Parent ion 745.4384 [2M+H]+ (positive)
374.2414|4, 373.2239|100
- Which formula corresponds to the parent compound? C20H28N4O3
- Looking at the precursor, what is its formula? C40H57N8O6+
- Fragment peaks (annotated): 373.2239 C20H29N4O3+
- Instrument: Bruker timsTOF Pro 2
- Energy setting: 20 eV
- CCS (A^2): 275.1
